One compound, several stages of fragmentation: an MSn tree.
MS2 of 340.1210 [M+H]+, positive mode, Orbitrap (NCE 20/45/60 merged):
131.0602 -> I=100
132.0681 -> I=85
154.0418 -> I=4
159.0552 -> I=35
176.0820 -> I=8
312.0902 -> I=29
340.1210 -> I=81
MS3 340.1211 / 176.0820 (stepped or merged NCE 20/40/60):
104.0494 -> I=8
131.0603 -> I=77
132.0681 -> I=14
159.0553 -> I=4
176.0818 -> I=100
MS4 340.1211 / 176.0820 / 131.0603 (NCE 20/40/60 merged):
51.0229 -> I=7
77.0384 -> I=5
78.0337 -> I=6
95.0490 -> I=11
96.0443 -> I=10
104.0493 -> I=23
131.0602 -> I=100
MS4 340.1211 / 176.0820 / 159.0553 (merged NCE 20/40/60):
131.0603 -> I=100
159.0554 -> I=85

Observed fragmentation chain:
C19H19ClN3O+, minus C10H9Cl gives C9H10N3O+, minus CH3NO gives C8H7N2+
C19H19ClN3O+, minus C10H9Cl gives C9H10N3O+, minus H3N gives C9H7N2O+
Formula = C19H18ClN3O
Smiles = O=C(Cc1c[nH]c2ncccc12)NC1(c2ccc(Cl)cc2)CCC1
